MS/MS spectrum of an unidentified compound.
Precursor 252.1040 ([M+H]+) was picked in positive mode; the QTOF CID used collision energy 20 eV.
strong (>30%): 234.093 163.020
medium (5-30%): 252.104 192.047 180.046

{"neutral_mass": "251.0958", "neutral_losses": "H2O (water) to 234.093", "formula": "C13H14FNO3", "groups": "amide, alcohol, benzene ring, furan, aryl fluoride", "smiles": "CC(CO)CNC(=O)c1cc2cccc(F)c2o1", "name": "7-fluoro-N-(3-hydroxy-2-methylpropyl)-1-benzofuran-2-carboxamide"}
